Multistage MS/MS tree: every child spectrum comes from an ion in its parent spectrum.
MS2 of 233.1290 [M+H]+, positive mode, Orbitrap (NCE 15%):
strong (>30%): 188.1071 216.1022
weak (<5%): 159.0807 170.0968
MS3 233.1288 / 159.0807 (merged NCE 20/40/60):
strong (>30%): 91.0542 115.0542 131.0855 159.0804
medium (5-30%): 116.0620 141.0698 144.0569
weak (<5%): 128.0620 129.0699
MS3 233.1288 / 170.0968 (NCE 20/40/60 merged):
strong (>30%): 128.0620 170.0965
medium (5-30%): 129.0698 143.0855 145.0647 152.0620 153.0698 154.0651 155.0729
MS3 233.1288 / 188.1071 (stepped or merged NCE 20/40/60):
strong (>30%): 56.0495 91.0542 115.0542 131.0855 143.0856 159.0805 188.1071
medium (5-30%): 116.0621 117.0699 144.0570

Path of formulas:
C13H17N2O2+, minus C2H6N2O gives C11H11O+
C13H17N2O2+, minus CH5NO2 gives C12H12N+
C13H17N2O2+, minus CH3NO gives C12H14NO+
Question: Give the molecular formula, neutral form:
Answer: C13H16N2O2
Question: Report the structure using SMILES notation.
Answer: CC1C(c2ccccc2)CC(=O)N1CC(N)=O
Question: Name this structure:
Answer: E1R
